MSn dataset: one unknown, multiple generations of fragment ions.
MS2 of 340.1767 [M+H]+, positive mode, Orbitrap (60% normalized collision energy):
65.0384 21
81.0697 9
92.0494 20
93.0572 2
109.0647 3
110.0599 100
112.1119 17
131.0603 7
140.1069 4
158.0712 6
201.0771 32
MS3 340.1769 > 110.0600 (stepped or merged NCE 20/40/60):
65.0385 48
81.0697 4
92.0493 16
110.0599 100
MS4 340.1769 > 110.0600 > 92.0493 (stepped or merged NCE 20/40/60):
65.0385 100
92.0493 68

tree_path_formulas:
C18H22N5O2+ -(C12H14N4O)-> C6H8NO+ -(H2O)-> C6H6N+
Which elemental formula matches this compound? C18H21N5O2. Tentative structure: CN1C(=O)N(c2ccnn2Cc2ccccn2)C(=O)C12CCCCC2.
